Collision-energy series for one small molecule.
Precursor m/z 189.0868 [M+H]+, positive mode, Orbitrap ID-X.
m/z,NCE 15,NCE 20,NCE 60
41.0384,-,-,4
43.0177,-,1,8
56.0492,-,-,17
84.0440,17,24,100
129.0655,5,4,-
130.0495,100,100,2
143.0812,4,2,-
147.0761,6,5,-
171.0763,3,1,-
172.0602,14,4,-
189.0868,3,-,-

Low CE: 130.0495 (C5H8NO3+) most intense. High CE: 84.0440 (C4H6NO+) most intense.
FRAGMENTS	172.0602 C7H10NO4+, 130.0495 C5H8NO3+, 84.0440 C4H6NO+, 56.0492 C3H6N+
FORMULA	C7H12N2O4
NAME	N-Acetyl-L-glutamine
SMILES	CC(=O)NC(CCC(N)=O)C(=O)O
